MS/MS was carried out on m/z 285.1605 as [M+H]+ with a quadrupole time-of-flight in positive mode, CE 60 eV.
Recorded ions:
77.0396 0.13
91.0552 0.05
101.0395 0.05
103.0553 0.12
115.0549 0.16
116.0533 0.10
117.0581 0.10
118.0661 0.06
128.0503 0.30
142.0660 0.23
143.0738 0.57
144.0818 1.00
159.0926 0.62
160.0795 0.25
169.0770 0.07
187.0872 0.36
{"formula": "C17H20N2O2", "smiles": "Cc1cc(C(=O)NC2CCC(O)CC2)c2ccccc2n1"}
